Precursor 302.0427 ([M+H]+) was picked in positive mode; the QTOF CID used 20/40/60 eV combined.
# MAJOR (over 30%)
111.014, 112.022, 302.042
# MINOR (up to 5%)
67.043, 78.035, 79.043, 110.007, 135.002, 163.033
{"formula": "C14H11N3OS2", "smiles": "N#Cc1ccsc1N1CCC(Sc2ccncc2)C1=O"}
